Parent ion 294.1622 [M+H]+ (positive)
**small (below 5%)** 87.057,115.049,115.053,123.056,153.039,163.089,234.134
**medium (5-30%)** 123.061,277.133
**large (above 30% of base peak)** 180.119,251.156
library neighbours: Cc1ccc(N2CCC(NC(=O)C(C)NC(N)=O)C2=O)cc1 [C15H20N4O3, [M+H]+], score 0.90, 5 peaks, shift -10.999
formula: C15H20FN3O2
fragments: 277.133 C15H18FN2O2+, 251.156 C14H20FN2O+, 180.119 C11H15FN+
rdbe: 7
smiles: CC(NC(N)=O)C(=O)N(CCc1cccc(F)c1)C1CC1
name: 2-(carbamoylamino)-N-cyclopropyl-N-[2-(3-fluorophenyl)ethyl]propanamide
instrument: Bruker timsTOF Pro 2
collision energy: 20 eV
ccs: 162.5
